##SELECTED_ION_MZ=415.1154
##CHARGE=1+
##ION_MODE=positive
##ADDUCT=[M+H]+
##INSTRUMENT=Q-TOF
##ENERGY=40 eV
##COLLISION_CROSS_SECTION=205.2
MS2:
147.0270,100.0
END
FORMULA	C21H22N2O3S2
FRAGMENTS	147.0270 C9H7S+
SMILES	CS(=O)(=O)c1cccc(C(=O)N2CCN(Cc3csc4ccccc34)CC2)c1
